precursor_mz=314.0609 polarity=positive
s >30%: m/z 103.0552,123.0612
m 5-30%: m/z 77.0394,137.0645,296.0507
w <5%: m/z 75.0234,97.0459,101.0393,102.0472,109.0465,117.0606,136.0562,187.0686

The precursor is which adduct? [M+H]+
Give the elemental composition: C12H12FN3O4S
Precursor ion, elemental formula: C12H13FN3O4S+
Annotate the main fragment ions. 296.0507 C12H11FN3O3S+, 123.0612 C8H8F+
In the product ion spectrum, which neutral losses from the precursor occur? H2O (water) to 296.0507
Suggested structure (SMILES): O=C(O)c1cn[nH]c1S(=O)(=O)NCCc1ccccc1F
Which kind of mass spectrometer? Bruker timsTOF Pro 2
CE: stepped 20/40/60 eV
Collision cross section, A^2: 226.9
